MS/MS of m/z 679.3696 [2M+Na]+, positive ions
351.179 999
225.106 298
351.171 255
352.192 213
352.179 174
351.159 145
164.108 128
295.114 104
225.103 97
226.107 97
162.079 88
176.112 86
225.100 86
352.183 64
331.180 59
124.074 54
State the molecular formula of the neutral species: C18H24N4O2. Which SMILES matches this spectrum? Cc1ccc(C(=O)NC2CC2)cc1NCc1nc(CC(C)C)no1. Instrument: Bruker timsTOF Pro 2. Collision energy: 60 eV. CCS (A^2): 254.8.
